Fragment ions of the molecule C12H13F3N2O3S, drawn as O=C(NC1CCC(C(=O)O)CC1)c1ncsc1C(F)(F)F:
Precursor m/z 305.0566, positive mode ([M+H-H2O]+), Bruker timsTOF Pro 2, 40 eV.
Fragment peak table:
[179.973, 100] [81.069, 17] [151.978, 16] [176.992, 7] [181.968, 5] [79.054, 5] [196.999, 4] [136.980, 2]
